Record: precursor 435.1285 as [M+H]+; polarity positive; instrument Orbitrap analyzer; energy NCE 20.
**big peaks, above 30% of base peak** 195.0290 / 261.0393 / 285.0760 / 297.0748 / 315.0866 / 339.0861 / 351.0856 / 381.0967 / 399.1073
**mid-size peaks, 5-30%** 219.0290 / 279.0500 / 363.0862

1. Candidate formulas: C21H22O10 (-0.2 ppm), C17H33Cl2O4PS (-0.5 ppm), C11H24Cl2F4N6O3 (-2.5 ppm); 135 CHNOPSFCl formulas within 5 ppm
2. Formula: C21H22O10
3. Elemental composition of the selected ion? C21H23O10+
4. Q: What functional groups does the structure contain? ketone, phenol, alcohol, benzene ring
5. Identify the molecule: Naringenin-6-C-glucoside
6. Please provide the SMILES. OCC1OC(c2c(O)cc3c(c2O)C(=O)CC(c2ccc(O)cc2)O3)C(O)C(O)C1O
